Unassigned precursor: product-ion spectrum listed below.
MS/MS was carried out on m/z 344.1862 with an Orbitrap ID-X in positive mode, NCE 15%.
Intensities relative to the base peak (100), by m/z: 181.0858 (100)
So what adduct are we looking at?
[M+H]+
What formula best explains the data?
C20H25NO4
Proposed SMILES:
C(NCc1cc(OC)c(OC)cc1OC)C1OCCc2ccccc21
